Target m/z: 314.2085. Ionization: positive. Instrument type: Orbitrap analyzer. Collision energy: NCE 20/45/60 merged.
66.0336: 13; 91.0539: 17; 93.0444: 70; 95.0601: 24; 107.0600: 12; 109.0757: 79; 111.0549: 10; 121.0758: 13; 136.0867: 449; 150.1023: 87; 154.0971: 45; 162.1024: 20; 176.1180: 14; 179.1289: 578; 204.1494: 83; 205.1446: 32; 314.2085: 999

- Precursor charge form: [M+H]+
- What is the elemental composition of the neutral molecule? C16H23N7
- Assign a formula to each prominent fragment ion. 179.1289 C9H15N4+; 150.1023 C8H12N3+; 136.0867 C7H10N3+
- Product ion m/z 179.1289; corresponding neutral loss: C7H9N3
- Give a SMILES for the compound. Cc1cc(N(C)C)nc(N2CCN(c3nccnc3C)CC2)n1
